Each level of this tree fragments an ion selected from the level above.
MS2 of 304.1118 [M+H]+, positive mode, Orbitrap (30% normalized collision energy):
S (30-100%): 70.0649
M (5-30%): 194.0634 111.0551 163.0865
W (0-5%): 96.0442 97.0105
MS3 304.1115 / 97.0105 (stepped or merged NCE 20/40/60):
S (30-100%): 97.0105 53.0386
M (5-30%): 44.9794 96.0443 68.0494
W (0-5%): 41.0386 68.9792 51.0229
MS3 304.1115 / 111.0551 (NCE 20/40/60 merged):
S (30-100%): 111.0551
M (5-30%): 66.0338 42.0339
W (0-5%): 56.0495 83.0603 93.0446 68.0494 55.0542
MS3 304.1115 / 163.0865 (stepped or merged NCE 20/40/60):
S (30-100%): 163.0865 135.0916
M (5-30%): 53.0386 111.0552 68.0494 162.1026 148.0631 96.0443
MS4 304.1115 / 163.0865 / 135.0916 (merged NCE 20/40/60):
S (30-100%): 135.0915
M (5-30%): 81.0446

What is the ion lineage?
C15H18N3O2S+, minus C10H13N3O2 gives C5H5S+
C15H18N3O2S+, minus C10H11NOS gives C5H7N2O+
C15H18N3O2S+, minus C6H7NOS gives C9H11N2O+, minus CO gives C8H11N2+
Q: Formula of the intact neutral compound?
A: C15H17N3O2S
Q: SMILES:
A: Cc1ccc(OC2CCN(C(=O)Cc3cccs3)C2)nn1
